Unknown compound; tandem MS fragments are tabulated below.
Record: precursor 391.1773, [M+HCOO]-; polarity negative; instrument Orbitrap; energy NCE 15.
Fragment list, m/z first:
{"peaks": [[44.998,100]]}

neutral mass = 346.1794
precursor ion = C22H23N4O3-
formula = C21H22N4O
rdbe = 13
groups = amide, benzene ring, imidazole, pyrimidine
smiles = Cc1ccccc1C1CC(N(C(=O)c2cnc3nccn3c2)C2CC2)C1
